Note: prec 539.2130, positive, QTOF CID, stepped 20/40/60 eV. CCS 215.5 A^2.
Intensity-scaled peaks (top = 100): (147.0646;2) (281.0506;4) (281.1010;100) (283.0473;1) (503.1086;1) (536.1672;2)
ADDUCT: [2M+Na]+
NEUTRAL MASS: 258.1117
FORMULA: C13H14N4O2
SMILES: c1(CNc2cccc3c2CCNC3=O)nc(C)no1
